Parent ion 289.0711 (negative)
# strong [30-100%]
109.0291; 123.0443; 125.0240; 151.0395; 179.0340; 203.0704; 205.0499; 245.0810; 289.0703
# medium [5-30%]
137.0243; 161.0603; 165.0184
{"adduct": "[M-H]-", "formula": "C15H14O6", "class": "Flavans", "np_class": "Shikimates and Phenylpropanoids; Flavonoids; Flavan-3-ols", "smiles": "c1(O)cc(C2Oc3cc(O)cc(O)c3CC2O)ccc1O", "reported_from": "Camellia sinensis, Vitis vinifera, Malus pumila, Malus domestica and others", "instrument": "Orbitrap ID-X", "collision_energy": "30% (normalized)"}
